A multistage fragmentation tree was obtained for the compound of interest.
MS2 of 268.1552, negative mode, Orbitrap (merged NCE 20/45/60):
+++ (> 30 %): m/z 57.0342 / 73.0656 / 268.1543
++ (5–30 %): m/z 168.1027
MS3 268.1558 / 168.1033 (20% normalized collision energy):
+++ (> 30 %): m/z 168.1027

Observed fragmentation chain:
C14H22NO4-, minus C5H8O2 gives C9H14NO2-
1. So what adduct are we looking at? [M-H]-
2. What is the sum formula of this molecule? C14H23NO4
3. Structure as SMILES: C1CCCC12CN(C(=O)OC(C)(C)C)CC2C(=O)O
